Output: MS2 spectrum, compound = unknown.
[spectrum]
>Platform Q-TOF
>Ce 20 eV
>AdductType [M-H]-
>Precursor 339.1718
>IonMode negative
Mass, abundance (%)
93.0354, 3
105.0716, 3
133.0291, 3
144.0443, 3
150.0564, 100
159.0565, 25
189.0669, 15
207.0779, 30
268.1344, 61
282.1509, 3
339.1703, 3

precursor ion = C20H23N2O3-
formula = C20H24N2O3
smiles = CNC(=O)c1ccccc1OCC(=O)NC(C)Cc1ccccc1C
